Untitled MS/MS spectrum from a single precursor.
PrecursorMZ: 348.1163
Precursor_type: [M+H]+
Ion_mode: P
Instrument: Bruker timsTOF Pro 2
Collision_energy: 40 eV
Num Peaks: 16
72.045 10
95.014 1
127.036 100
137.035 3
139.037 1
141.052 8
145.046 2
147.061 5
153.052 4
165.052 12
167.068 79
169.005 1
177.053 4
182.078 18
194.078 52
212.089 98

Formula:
C17H15F2N3O3
Proposed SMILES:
c1(F)ccc(F)cc1C1CC(O)CN1Cc1nnc(-c2ccco2)o1
